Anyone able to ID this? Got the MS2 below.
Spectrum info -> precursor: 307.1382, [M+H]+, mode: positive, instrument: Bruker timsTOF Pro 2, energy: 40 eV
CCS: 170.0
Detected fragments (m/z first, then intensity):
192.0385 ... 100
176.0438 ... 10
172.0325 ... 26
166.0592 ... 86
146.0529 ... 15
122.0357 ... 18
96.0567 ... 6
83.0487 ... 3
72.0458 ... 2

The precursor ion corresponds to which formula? C12H18F3N4O2+. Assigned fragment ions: 192.0385 C6H5F3N3O+; 176.0438 C6H5F3N3+; 166.0592 C5H7F3N3+; 146.0529 C5H6F2N3+. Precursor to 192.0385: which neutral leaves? C6H13NO. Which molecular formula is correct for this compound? C12H17F3N4O2. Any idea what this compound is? N-ethyl-N-(propan-2-yl)-N'-[1-(2,2,2-trifluoroethyl)-1H-pyrazol-3-yl]ethanediamide. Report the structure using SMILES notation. CCN(C(=O)C(=O)Nc1ccn(CC(F)(F)F)n1)C(C)C.
